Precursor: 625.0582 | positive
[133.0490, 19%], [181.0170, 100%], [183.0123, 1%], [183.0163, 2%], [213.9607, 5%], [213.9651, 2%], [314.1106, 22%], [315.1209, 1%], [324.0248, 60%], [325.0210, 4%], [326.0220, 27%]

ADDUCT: [2M+Na]+
FORMULA: C13H13ClFNO2S
PRECURSOR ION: C26H26Cl2F2N2NaO4S2+
INSTRUMENT: Bruker timsTOF Pro 2
COLLISION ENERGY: 40 eV
CCS: 232.7
